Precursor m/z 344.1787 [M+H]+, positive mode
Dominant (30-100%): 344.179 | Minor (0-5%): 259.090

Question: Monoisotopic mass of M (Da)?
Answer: 343.1718
Question: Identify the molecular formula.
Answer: C19H25N3OS
Question: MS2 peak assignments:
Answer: 259.090 C14H15N2OS+
Question: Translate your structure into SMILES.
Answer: CCC1CCc2nc3sc(C(=O)NC4CCCC4)c(N)c3cc2C1
Question: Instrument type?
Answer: Orbitrap ID-X
Question: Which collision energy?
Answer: NCE 20
